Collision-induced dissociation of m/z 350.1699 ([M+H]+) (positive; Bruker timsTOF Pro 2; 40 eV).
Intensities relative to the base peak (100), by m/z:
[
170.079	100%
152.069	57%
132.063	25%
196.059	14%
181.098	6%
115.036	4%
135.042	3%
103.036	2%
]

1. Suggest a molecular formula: C15H22F3N3O3
2. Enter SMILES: Cc1noc(C)c1CCCNC(=O)N1CCC(O)(C(F)(F)F)CC1
